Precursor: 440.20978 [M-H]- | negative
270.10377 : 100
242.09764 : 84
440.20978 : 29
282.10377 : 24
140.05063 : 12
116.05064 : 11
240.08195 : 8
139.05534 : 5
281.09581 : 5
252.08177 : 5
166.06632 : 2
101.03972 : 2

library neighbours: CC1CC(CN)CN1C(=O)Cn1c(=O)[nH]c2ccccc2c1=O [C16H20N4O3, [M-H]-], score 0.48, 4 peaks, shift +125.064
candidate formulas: C19H32F4N3O2P (+0.5 ppm), C26H27N5O2 (+1.3 ppm), C17H36ClN5O4S (-1.4 ppm), C17H33ClFN5O5 (+3.7 ppm), C17H32F5NO6 (+4.7 ppm); 52 CHNOPSFCl formulas within 5 ppm
formula: C26H27N5O2
groups: amide, tertiary amine, benzene ring, pyridine, morpholine, pyrazole
smiles: c1(-c2ccccc2)[nH]nc2nc(-c3ccccc3)cc(C(=O)NCCCN3CCOCC3)c12
name: N-[3-(MORPHOLIN-4-YL)PROPYL]-3,6-DIPHENYL-2H-PYRAZOLO[3,4-B]PYRIDINE-4-CARBOXAMIDE
instrument: Orbitrap ID-X, MSn scans merged into one pseudo-MS2
collision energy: stepped or merged NCE 20/40/60/75
